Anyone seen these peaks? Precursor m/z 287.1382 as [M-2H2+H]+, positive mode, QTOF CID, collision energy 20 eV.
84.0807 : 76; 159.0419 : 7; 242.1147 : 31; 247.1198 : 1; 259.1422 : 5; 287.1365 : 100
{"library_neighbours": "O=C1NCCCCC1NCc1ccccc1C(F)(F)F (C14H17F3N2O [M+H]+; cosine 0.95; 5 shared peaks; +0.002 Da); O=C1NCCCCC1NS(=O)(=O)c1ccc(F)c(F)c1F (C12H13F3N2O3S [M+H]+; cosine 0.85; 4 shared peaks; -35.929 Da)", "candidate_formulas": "C11H23ClN6O (+0.1 ppm), C10H23N6O2P (+0.7 ppm), C16H22N2O3 (-2.8 ppm), C12H18N8O (+6.4 ppm); 15 CHNOPSFCl formulas within 10 ppm", "formula": "C16H22N2O3", "neutral_losses": "CO (carbon monoxide) to 259.1422; CH3NO (formamide (or NH3 + CO)) to 242.1147", "smiles": "O=C1OCCN1CCCN1CCCC1c1ccc(O)cc1"}
